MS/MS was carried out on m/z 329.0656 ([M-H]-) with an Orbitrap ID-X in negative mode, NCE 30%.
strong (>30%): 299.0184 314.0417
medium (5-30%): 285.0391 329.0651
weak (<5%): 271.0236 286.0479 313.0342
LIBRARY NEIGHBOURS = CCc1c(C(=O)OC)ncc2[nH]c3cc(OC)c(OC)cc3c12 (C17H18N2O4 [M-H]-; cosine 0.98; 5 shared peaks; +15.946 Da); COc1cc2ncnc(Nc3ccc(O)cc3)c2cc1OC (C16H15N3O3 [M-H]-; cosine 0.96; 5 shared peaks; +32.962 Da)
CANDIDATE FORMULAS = C10H17ClF2N4O2S (0.0 ppm), C18H13ClF2N2 (-2.0 ppm), C11H7FN10O2 (-2.6 ppm), C17H14O7 (-3.3 ppm), C9H6F4N10 (+4.8 ppm); 48 CHNOPSFCl formulas within 5 ppm
FORMULA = C17H14O7
PRECURSOR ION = C17H13O7-
FRAGMENTS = 314.0417 C16H10O7-, 299.0184 C15H7O7-, 285.0391 C15H9O6-
CLASS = Anthraquinones
SMILES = COc1c(O)cc2c(c1O)C(=O)c1c(cc(C)c(O)c1OC)C2=O
NAME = Aurantio-obtusin
REPORTED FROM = Senna tora, Senna obtusifolia
